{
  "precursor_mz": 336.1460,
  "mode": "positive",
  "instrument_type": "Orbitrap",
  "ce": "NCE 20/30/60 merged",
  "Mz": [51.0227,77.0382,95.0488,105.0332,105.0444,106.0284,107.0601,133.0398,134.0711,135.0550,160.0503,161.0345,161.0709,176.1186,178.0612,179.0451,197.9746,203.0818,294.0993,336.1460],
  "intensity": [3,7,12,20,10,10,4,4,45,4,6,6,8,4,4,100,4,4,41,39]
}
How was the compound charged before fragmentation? [M+H]+. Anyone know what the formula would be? C18H17N5O2. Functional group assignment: amide, benzene ring, furan, pyrazole. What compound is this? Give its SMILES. c1(NC(=O)c2cc(-c3ccco3)[nH]n2)ccc2cnn(C(C)C)c2c1.
